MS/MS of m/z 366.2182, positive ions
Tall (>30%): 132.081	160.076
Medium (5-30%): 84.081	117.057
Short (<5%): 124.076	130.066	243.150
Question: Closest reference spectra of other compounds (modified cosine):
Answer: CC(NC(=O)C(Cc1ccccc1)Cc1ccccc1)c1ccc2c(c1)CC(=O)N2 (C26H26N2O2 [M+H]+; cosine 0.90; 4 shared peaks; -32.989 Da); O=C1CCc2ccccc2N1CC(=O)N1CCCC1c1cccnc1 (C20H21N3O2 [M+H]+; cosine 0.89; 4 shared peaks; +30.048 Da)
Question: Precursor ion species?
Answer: [M+H]+
Question: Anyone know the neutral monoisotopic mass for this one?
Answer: 365.2103
Question: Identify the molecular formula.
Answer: C22H27N3O2
Question: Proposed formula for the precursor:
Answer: C22H28N3O2+
Question: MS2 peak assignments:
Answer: 160.076 C10H10NO+, 132.081 C9H10N+, 117.057 C8H7N+
Question: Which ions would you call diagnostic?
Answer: 84.081 = tetrahydropyridinium (piperidine type)
Question: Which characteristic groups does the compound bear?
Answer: amide, methoxy, aniline nitrogen, benzene ring, pyridine, piperidine
Question: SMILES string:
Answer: COc1cccc(NC2CCN(C(=O)C3CCCc4cccnc43)CC2)c1
Question: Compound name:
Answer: N-(3-methoxyphenyl)-1-(5,6,7,8-tetrahydroquinoline-8-carbonyl)piperidin-4-amine
Question: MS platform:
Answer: Bruker timsTOF Pro 2
Question: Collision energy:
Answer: 40 eV
Question: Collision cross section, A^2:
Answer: 190.2
